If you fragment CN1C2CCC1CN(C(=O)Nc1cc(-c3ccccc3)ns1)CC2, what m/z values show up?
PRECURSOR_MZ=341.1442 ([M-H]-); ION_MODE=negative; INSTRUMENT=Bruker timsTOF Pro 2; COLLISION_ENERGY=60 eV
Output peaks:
# less abundant, 5-30%
65.9977; 81.9745; 187.0340; 203.0267; 341.1439
# abundant, above 30% of base peak
175.0334; 201.0125
CCS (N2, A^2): 188.9
